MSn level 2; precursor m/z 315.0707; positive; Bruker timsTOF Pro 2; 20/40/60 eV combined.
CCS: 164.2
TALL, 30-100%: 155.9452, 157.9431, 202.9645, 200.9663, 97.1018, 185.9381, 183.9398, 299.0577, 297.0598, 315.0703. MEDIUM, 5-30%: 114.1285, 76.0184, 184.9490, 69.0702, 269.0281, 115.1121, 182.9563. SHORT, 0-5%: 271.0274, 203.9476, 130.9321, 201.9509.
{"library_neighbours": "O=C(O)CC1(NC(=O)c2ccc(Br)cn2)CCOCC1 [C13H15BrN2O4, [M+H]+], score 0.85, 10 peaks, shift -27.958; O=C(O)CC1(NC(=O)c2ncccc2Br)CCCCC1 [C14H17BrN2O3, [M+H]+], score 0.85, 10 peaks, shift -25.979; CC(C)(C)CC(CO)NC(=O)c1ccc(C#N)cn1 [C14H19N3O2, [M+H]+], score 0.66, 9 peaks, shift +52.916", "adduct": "[M+H]+", "formula": "C13H19BrN2O2", "smiles": "CC(C)(C)C(CCO)NC(=O)c1ccc(Br)cn1"}
